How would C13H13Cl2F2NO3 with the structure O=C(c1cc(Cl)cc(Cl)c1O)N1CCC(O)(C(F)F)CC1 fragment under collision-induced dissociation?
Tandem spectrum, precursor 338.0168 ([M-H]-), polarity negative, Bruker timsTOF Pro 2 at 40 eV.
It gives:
|mz|Int.|
|:-:|:-:|
|110.060|0.04|
|124.979|0.11|
|131.953|0.04|
|158.940|0.08|
|159.948|0.56|
|160.957|1.00|
|186.936|0.02|
|187.943|0.13|
|199.967|0.07|
|203.962|0.53|
|204.947|0.12|
|215.963|0.05|
|231.994|0.02|
|251.998|0.09|
|270.009|0.11|
|279.993|0.19|
|298.004|0.15|
|338.018|0.30|
